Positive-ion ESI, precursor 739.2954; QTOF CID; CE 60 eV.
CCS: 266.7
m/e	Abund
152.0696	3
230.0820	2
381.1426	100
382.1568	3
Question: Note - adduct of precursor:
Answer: [2M+Na]+
Question: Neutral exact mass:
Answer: 358.1529
Question: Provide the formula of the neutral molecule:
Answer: C19H22N2O5
Question: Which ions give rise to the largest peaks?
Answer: 381.1426 C19H22N2NaO5+
Question: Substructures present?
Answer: carboxylic acid; amide; methoxy; benzene ring; pyrrolidine
Question: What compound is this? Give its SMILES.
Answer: COc1ccc(-c2cnc(CCC(=O)N3CCC(C)(C(=O)O)C3)o2)cc1
